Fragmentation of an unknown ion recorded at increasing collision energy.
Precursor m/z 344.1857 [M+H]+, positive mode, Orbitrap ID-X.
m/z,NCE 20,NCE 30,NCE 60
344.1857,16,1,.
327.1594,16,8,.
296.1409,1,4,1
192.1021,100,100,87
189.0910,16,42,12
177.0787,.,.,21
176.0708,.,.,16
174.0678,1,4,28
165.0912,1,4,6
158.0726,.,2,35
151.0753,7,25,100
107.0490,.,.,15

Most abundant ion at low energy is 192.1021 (C11H14NO2+); at high energy it is 151.0753 (C9H11O2+).
Q: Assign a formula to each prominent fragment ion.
327.1594 C20H23O4+; 192.1021 C11H14NO2+; 189.0910 C12H13O2+; 177.0787 C10H11NO2+; 176.0708 C10H10NO2+; 174.0678 C11H10O2+; 158.0726 C11H10O+; 151.0753 C9H11O2+
Determine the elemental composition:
C20H25NO4
Classification:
Isoquinolines and derivatives / Benzylisoquinolines
Compound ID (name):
Tetrahydropapaverine
Structure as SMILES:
N1CCc2cc(OC)c(OC)cc2C1Cc1ccc(OC)c(OC)c1
